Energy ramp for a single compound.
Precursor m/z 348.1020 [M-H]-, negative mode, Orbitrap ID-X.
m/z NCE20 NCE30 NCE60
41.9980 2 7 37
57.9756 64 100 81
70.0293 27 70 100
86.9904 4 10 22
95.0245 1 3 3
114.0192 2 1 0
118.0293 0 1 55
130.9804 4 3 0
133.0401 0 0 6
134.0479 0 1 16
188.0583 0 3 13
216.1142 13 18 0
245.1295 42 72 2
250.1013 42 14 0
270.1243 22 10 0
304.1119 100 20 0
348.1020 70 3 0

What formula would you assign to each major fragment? 304.1119 C15H18N3O2S-; 270.1243 C15H16N3O2-; 250.1013 C12H16N3OS-; 216.1142 C12H14N3O-; 188.0583 C10H8N2O2-; 134.0479 C7H6N2O-; 118.0293 C7H4NO-; 86.9904 C3H3OS-. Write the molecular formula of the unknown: C16H19N3O4S. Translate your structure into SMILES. CCCCOc1ccc(C=NNC2=NC(=O)C(CC(=O)O)S2)cc1.
